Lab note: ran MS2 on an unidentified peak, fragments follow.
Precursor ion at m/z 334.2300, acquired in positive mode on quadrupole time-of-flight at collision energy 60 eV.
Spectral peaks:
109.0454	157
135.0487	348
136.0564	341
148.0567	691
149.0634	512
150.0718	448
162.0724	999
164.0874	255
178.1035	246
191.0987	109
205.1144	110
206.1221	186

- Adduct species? [M+H]+
- Give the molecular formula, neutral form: C19H28FN3O
- 2D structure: CC(NC(=O)C1CCCC1)c1cc(F)ccc1N1CCN(C)CC1
